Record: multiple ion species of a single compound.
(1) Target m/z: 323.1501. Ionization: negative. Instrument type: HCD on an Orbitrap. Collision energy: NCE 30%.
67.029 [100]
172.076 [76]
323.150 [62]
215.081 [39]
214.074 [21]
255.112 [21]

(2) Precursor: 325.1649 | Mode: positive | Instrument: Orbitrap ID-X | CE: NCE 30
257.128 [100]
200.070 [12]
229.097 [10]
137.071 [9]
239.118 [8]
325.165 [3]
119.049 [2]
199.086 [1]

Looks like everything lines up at 324.1574 from 323.1501 as [M-H]-; 324.1576 from 325.1649 as [M+H]+ neutral.
FORMULA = C18H20N4O2
FRAGMENTS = from the [M-H]- precursor, 255.112 C15H15N2O2-; 215.081 C12H11N2O2-; 214.074 C12H10N2O2-; 172.076 C11H10NO-; 67.029 C3H3N2-
SMILES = Cc1ccc(-c2cc(CC(=O)NCCCn3ccnc3)no2)cc1
